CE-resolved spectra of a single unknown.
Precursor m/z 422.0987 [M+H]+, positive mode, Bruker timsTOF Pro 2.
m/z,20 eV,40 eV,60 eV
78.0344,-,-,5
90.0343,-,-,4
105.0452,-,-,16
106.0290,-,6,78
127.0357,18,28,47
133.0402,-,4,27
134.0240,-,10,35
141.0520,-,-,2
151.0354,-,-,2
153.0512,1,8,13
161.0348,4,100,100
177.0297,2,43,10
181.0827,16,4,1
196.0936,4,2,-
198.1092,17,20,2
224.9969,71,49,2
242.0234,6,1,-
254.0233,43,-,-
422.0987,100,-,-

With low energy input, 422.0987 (C19H18F2N3O4S+) is the prominent product ion; with high energy input, 161.0348 (C8H5N2O2+) is.
For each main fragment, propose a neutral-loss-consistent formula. 254.0233 C9H8N3O4S+; 224.9969 C8H5N2O4S+; 198.1092 C11H14F2N+; 181.0827 C11H11F2+; 161.0348 C8H5N2O2+; 153.0512 C9H7F2+; 127.0357 C7H5F2+. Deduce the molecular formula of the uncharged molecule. C19H17F2N3O4S. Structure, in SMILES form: O=c1[nH]c(=O)c2cc(S(=O)(=O)N3CCCCC3c3ccc(F)cc3F)ccc2[nH]1.
